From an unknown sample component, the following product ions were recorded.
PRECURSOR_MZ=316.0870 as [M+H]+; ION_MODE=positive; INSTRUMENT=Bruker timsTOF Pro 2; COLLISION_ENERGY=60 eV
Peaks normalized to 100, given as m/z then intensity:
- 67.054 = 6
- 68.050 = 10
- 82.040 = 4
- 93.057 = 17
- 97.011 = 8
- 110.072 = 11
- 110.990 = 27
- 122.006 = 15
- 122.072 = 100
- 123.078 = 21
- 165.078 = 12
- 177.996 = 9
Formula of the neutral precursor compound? C14H13N5O2S
Enter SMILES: O=C(NCc1nnc2n1CCC2)c1cc(-c2cccs2)on1
